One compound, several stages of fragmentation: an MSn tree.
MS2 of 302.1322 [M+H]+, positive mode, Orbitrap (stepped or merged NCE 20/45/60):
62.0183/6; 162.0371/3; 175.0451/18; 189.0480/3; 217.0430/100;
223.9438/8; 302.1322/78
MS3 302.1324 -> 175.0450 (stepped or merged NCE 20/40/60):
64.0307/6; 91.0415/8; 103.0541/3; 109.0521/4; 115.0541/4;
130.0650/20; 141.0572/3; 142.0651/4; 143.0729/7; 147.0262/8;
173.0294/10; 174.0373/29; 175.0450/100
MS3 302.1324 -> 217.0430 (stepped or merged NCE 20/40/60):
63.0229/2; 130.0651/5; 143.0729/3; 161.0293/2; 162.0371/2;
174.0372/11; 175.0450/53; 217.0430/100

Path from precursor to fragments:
C16H20N3OS+ -(C6H11N2O)-> C10H9NS+
C16H20N3OS+ -(C5H11N)-> C11H9N2OS+
What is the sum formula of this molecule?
C16H19N3OS
Q: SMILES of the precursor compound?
O=C(NCc1ccnc(-c2ccsc2)c1)NC1CCCC1
